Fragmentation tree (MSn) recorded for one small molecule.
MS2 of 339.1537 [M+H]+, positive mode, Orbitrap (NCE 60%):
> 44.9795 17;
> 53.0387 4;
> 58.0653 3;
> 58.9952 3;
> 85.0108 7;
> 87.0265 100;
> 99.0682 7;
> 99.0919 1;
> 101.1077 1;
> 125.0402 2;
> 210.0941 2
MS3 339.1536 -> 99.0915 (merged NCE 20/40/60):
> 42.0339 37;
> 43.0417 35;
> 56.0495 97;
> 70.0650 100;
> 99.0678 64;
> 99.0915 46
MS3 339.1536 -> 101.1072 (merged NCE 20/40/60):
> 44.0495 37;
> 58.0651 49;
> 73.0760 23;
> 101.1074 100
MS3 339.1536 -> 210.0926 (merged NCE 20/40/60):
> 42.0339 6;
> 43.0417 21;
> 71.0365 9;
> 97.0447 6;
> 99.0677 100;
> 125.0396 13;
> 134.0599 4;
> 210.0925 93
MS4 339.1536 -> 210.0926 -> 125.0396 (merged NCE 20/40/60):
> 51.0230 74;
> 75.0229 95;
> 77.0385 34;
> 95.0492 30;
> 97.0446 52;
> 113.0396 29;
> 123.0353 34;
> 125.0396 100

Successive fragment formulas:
C17H24FN2O2S+ -(C12H13FO2S)-> C5H11N2+
C17H24FN2O2S+ -(C12H11FO2S)-> C5H13N2+
C17H24FN2O2S+ -(C6H11NS)-> C11H13FNO2+ -(C4H7NO)-> C7H6FO+
{"formula": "C17H23FN2O2S", "smiles": "O=C(COc1ccccc1F)N1CCCN(C2CCSC2)CC1"}
